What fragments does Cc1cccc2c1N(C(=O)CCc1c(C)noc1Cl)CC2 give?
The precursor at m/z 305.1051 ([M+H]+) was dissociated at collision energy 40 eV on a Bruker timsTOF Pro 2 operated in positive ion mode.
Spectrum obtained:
<msms>
  <p mz="75.995" i="12"/>
  <p mz="96.045" i="13"/>
  <p mz="117.058" i="9"/>
  <p mz="118.065" i="12"/>
  <p mz="119.073" i="56"/>
  <p mz="130.006" i="25"/>
  <p mz="132.081" i="35"/>
  <p mz="134.097" i="100"/>
  <p mz="142.066" i="22"/>
  <p mz="146.097" i="11"/>
  <p mz="156.081" i="13"/>
  <p mz="158.097" i="12"/>
  <p mz="160.076" i="12"/>
  <p mz="170.096" i="9"/>
  <p mz="172.112" i="9"/>
</msms>
